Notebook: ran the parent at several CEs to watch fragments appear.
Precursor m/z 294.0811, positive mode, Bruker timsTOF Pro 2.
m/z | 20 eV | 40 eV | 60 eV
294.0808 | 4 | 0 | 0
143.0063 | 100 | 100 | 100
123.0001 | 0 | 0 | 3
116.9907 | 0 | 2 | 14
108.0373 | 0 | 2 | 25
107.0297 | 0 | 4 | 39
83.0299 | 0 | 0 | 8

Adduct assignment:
[M+H]+
Molecular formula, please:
C14H13ClFN3O
Which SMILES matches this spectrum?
Cc1cnc(C(=O)N(C)Cc2c(F)cccc2Cl)cn1
Which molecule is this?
N-[(2-chloro-6-fluorophenyl)methyl]-N,5-dimethylpyrazine-2-carboxamide
